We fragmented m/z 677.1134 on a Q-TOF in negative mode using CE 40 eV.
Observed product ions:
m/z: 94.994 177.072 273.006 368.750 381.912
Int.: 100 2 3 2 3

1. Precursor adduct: [2M-H]-
2. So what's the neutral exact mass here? 339.0599
3. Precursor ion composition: C30H33N2O8S4-
4. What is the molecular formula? C15H17NO4S2
5. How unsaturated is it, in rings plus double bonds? 8
6. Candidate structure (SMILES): O=C(O)CC1CCCCN1S(=O)(=O)c1csc2ccccc12
7. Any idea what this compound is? 2-[1-(1-benzothiophene-3-sulfonyl)piperidin-2-yl]acetic acid
